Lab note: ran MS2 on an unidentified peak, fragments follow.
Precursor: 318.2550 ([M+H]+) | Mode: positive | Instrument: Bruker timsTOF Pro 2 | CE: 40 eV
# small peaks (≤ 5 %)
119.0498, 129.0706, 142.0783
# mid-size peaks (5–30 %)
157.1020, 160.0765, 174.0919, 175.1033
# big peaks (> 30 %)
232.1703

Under [M+H]+, neutral M equals 318.2550 - 1.0073 = 317.2477 Da.
Against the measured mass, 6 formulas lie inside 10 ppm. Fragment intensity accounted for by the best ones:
C16H32FN3O2 -0.4 ppm, 0%
C17H36NO2P -2.0 ppm, 2%
C19H31N3O +3.2 ppm, 91%
C16H35N3OS -7.4 ppm, 9%
C12H28FN9 +8.0 ppm, 2%
Formula C19H31N3O matches the most product ion signal (+3.2 ppm, 6 rings plus double bonds).
What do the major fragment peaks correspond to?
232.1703 C15H22NO+, loss of C4H10N2
174.0919 C11H12NO+, loss of C8H20N2
160.0765 C10H10NO+, loss of C9H22N2
157.1020 C12H13+, loss of C7H19N3O
Candidate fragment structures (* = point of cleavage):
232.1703 *CCN(C)C(=O)c1ccccc1CC(C)(C)C
174.0919 *CCN(C)C(=O)c1ccccc1C*
Result: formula C19H31N3O, SMILES CN(CCN1CCNCC1)C(=O)c1ccccc1CC(C)(C)C
